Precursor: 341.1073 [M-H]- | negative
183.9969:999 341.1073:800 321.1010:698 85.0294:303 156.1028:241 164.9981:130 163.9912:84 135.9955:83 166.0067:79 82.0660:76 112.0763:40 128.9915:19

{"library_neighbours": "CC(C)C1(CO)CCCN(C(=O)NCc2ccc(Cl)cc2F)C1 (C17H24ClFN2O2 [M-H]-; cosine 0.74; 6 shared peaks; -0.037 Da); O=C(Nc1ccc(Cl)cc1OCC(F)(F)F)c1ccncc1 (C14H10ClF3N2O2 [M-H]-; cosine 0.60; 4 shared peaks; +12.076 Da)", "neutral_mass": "342.1146", "candidate_formulas": "C16H20ClFN2O3 (-0.2 ppm), C9H20ClFN8OS (-2.2 ppm), C14H19ClF4N2O (+6.9 ppm); 75 CHNOPSFCl formulas within 10 ppm", "formula": "C16H20ClFN2O3", "neutral_losses": "FH (hydrogen fluoride) to 321.1010", "smiles": "c1c(Cl)ccc(CNC(=O)N2CC(C)OC3(CCOC3)C2)c1F", "instrument": "Bruker timsTOF Pro 2", "collision_energy": "20 eV", "ccs": "182.9"}
